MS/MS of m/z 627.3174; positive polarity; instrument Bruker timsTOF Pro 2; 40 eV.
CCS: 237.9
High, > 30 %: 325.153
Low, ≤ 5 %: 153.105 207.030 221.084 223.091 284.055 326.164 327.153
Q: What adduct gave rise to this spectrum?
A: [2M+Na]+
Q: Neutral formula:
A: C17H22N2O3
Q: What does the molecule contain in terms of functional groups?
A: amide, lactam, alcohol, benzene ring
Q: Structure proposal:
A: C1c2ccccc2CC1(O)C(=O)NC1CCC(=O)NC1(C)C
Q: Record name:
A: N-(2,2-dimethyl-6-oxopiperidin-3-yl)-2-hydroxy-2,3-dihydro-1H-indene-2-carboxamide
